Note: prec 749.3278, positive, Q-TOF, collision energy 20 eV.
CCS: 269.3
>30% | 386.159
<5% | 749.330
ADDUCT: [2M+Na]+
FORMULA: C20H21N5O2
PRECURSOR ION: C40H42N10NaO4+
